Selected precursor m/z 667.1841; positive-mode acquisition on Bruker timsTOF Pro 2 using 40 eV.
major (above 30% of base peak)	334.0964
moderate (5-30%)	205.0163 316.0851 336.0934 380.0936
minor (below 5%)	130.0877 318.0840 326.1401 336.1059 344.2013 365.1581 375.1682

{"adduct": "[2M+H]+", "neutral_mass": "333.0880", "precursor_ion": "C32H33Cl2N6O6+", "formula": "C16H16ClN3O3", "groups": "carboxylic acid; amide; benzene ring; piperidine; pyrazole; aryl chloride", "smiles": "O=C(O)C1CCCN(C(=O)c2cc(-c3ccccc3Cl)[nH]n2)C1", "name": "1-[5-(2-chlorophenyl)-1H-pyrazole-3-carbonyl]piperidine-3-carboxylic acid"}
